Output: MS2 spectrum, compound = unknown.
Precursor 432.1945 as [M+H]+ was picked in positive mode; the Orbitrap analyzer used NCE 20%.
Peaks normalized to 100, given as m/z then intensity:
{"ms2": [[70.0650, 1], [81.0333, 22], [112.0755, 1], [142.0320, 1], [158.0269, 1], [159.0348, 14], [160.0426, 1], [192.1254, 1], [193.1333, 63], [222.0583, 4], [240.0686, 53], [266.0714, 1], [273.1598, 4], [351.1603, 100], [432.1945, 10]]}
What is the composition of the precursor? C22H30N3O4S+
Interpret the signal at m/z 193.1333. C11H17N2O+
Loss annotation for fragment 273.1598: C6H9NO2S
Q: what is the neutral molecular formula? C22H29N3O4S
Degrees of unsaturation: 10
Moieties: amide, tertiary amine, pyridine, piperidine, furan
Connectivity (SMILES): O=C(C[S+]([O-])Cc1ccco1)NCC=CCOc1cc(CN2CCCCC2)ccn1
What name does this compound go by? lafutidine
